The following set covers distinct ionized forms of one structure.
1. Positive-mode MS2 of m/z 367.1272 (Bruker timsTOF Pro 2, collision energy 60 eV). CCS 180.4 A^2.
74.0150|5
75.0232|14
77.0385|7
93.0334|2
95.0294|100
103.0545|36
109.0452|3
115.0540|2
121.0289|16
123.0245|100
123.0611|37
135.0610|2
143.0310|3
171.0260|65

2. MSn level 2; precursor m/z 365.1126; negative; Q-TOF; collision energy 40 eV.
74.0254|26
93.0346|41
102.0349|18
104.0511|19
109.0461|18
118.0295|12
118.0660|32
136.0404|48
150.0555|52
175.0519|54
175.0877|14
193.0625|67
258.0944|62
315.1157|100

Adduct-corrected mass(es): 366.1199 from 367.1272 as [M+H]+, 366.1199 from 365.1126 as [M-H]-.
1. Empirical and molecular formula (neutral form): C18H17F3N2O3
2. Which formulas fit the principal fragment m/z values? from the [M+H]+ precursor, 123.0245 C7H4FO+, 121.0289 C7H5O2+, 103.0545 C8H7+, 95.0294 C6H4F+, 75.0232 C6H3+
3. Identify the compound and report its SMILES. FC(F)Oc1ccccc1C(=O)NCC(=O)NCCc1ccccc1F
